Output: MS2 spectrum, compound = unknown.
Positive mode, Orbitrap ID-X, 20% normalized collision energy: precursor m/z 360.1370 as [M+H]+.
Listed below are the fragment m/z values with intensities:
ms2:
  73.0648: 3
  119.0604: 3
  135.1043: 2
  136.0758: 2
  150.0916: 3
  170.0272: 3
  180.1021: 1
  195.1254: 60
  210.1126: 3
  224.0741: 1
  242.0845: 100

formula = C18H21N3O3S
groups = methoxy, benzene ring, pyridine, imidazole
smiles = COCCCOc1ccnc(C[S+]([O-])c2nc3ccccc3[nH]2)c1C
name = Rabeprazole
